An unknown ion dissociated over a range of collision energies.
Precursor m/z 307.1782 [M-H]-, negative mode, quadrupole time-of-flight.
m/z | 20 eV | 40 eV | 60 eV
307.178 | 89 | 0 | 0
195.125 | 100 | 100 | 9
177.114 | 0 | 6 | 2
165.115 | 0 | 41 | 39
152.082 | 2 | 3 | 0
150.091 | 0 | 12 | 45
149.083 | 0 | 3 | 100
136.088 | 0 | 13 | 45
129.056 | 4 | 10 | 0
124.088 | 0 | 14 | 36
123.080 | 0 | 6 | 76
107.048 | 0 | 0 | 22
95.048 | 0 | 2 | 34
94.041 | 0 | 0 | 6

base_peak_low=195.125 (C9H15N4O-); base_peak_high=149.083 (C7H9N4-)
Question: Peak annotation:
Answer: 195.125 C9H15N4O-, 165.115 C8H13N4-, 150.091 C9H12NO-, 149.083 C7H9N4-, 136.088 C7H10N3-, 124.088 C6H10N3-, 95.048 C6H7O-
Question: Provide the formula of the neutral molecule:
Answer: C15H24N4O3
Question: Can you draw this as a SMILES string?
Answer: CCCc1n[nH]c(C2CN(C(=O)COCC3CC3)CCO2)n1
Question: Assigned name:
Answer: 2-(cyclopropylmethoxy)-1-[2-(3-propyl-1H-1,2,4-triazol-5-yl)morpholin-4-yl]ethan-1-one
